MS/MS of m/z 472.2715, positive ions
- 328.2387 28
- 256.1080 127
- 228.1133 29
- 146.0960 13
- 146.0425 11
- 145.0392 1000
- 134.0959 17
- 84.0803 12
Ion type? [M+H]+
Formulas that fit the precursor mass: C28H33N5O2 (+1.7 ppm), C26H38N3O3P (-1.8 ppm), C20H43ClN3O5P (+2.8 ppm); 48 CHNOPSFCl formulas within 5 ppm
MolecularFormula: C28H33N5O2
Contained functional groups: amide; aniline nitrogen; benzene ring; piperidine; pyrazole
Q: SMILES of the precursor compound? CC1Cc2ccccc2N1C1CCN(C(=O)C2CCCN(C(=O)c3ccc4[nH]ncc4c3)C2)CC1
Which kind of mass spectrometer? Orbitrap ID-X
Collision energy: NCE 45
